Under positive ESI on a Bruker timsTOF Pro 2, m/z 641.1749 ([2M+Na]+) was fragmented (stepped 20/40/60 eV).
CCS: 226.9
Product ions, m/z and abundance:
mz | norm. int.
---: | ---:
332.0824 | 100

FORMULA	C14H13F2N3O3
